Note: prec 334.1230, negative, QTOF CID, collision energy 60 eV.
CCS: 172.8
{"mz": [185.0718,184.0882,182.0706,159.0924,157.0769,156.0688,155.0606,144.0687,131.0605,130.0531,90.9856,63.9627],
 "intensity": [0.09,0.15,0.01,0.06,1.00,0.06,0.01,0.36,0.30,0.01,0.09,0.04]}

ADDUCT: [M-H]-
FORMULA: C16H21N3O3S
SMILES: Cc1cccc2[nH]c(CCC(=O)NCC3CCCS3(=O)=O)nc12
NAME: N-[(1,1-dioxo-1lambda6-thiolan-2-yl)methyl]-3-(4-methyl-1H-1,3-benzodiazol-2-yl)propanamide
